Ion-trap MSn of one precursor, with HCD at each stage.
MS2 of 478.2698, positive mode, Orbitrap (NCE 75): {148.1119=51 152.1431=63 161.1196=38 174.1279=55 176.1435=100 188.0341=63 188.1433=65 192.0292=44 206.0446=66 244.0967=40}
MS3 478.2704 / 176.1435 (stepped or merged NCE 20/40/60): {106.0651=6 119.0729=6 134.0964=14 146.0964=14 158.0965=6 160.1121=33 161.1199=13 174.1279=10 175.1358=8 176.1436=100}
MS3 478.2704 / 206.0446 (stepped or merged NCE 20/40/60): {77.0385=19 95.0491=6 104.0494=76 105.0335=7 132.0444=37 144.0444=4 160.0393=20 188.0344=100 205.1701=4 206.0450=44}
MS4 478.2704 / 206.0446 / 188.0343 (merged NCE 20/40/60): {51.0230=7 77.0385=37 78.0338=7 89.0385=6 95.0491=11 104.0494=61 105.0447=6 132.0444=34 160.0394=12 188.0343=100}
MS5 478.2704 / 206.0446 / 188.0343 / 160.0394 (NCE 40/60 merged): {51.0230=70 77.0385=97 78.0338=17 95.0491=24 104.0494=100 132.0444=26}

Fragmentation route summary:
C28H36N3O4+, minus C16H18N2O4 gives C12H18N+
Adduct	[M+H]+
Formula	C28H35N3O4
Smiles	C123CN4CCC(C)C4(CC1C(C)(C)C1(C2)C(=O)Nc2c1ccc1c2C(=O)CC(C)(C)O1)C(=O)N3C
